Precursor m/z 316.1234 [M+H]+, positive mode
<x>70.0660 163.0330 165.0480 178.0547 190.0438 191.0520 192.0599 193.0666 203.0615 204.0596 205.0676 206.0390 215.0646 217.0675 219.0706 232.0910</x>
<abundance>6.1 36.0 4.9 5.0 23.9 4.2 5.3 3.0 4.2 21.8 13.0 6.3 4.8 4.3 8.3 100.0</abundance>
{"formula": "C15H17N5OS", "fragments": "232.0910 C12H14N3S+, 215.0646 C12H11N2S+, 204.0596 C10H10N3S+, 192.0599 C9H10N3S+, 190.0438 C9H8N3S+, 165.0480 C8H9N2S+, 163.0330 C8H7N2S+, 70.0660 C4H8N+", "diagnostic_ions": "70.0660 = pyrrolinium (proline/pyrrolidine immonium)", "smiles": "C1CC(c2nc(C)no2)N(c2ncnc3sc(C)c(C)c23)C1", "instrument": "Bruker timsTOF Pro 2", "collision_energy": "40 eV", "ccs": "171.6"}
